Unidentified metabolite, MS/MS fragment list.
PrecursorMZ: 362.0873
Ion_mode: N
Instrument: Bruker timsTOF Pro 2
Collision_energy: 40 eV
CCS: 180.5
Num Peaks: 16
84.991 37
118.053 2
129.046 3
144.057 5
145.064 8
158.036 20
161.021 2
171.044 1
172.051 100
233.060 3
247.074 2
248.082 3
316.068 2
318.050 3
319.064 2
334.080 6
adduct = [M-H]-
formula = C16H12F3N5O2
rdbe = 12
smiles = Cc1ccc(-n2cnnn2)cc1NC(=O)c1ccc(OC(F)(F)F)cc1
